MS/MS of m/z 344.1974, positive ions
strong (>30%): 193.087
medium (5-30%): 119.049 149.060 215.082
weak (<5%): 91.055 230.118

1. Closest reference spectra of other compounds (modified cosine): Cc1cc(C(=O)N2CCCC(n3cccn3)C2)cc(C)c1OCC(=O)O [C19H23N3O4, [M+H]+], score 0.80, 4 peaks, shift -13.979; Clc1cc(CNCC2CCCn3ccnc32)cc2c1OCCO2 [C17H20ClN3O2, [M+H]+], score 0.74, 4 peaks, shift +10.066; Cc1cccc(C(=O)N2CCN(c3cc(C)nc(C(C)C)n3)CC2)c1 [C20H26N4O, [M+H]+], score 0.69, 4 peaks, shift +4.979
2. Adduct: [M+H]+
3. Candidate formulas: C19H25N3O3 (+1.5 ppm), C16H32ClF2NS (-3.2 ppm), C13H30ClN3O5 (+7.9 ppm); 39 CHNOPSFCl formulas within 10 ppm
4. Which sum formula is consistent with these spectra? C19H25N3O3
5. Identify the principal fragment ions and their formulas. 193.087 C11H13O3+, 149.060 C9H9O2+, 119.049 C8H7O+
6. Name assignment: 1-[3-(ethoxymethyl)-4-methoxybenzoyl]-3-(1H-imidazol-1-yl)piperidine
7. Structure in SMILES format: CCOCc1cc(C(=O)N2CCCC(n3ccnc3)C2)ccc1OC
8. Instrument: Bruker timsTOF Pro 2
9. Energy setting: 40 eV
10. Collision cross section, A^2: 177.9
